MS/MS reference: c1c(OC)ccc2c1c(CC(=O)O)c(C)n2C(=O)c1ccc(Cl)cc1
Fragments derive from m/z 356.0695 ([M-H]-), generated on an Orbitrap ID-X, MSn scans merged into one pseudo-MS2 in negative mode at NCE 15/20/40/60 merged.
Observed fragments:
<peak_mz>312.078 297.055 158.061 255.045 282.032 270.068 269.060 269.024 254.037 257.024 253.029 111.000 157.053 272.047 118.030 281.024 268.052 256.016 252.021</peak_mz>
<I>100 64 50 44 38 18 15 14 10 7 7 5 4 4 3 3 3 2 2</I>
<annotation>"C18H15ClNO2-" "C17H12ClNO2-" "C10H8NO-" "" "C16H9ClNO2-" "C16H13ClNO-" "" "" "C15H9ClNO-" "" "" "C6H4Cl-" "C10H7NO-" "" "" "" "C16H11ClNO-" "" "C15H7ClNO-"</annotation>
